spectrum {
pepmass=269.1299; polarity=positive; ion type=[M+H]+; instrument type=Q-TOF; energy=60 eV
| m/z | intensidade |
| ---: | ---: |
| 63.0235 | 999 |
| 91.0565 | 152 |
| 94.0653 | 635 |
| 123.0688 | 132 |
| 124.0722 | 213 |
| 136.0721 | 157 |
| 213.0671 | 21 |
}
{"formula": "C13H17FN2O3", "smiles": "C1(CO)CC(F)CN1C(=O)c1cc(C)nc(OC)c1"}
